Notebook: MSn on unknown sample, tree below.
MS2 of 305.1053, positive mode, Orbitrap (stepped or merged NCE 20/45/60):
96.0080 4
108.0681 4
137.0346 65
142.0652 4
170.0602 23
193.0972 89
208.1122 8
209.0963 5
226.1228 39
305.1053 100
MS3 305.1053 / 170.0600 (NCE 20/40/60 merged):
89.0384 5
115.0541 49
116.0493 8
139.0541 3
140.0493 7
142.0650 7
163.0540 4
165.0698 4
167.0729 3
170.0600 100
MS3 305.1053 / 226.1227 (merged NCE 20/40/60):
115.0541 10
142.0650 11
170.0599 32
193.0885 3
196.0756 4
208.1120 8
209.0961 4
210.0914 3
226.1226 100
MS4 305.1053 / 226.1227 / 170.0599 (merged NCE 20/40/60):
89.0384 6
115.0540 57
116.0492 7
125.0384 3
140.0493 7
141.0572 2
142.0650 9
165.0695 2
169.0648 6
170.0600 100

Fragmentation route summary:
C16H18ClN2O2+, minus C5H10ClNO gives C11H8NO+
C16H18ClN2O2+, minus CH2ClNO gives C15H16NO+, minus C4H8 gives C11H8NO+
{"adduct": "[M+H]+", "formula": "C16H17ClN2O2", "smiles": "CC1(C)CC(=O)C2=C(C1)NC(=O)NC2c1ccccc1Cl"}
